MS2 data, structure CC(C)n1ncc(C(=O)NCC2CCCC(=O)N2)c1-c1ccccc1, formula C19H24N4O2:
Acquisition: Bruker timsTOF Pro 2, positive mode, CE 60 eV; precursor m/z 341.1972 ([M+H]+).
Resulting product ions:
77.039/0.12 [C6H5+] 89.039/0.05 115.055/0.07 116.050/0.24 128.050/0.04 [C9H6N+] 130.029/0.05 144.045/0.55 171.056/1.00 [C10H7N2O+]
